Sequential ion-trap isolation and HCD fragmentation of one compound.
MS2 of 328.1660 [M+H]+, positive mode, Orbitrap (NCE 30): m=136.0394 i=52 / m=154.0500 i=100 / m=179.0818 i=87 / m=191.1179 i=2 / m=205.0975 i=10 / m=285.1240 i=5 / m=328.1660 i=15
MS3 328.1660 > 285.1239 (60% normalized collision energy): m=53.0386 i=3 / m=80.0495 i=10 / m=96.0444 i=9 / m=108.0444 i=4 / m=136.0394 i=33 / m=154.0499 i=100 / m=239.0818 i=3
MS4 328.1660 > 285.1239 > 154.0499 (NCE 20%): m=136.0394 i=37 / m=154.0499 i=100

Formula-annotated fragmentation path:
C18H22N3O3+ -(C2H5N)-> C16H17N2O3+
Composition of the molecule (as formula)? C18H21N3O3
SMILES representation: COc1ccccc1N1CCN(C(=O)c2cccn(C)c2=O)CC1
Name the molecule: 3-[4-(2-methoxyphenyl)piperazine-1-carbonyl]-1-methyl-1,2-dihydropyridin-2-one
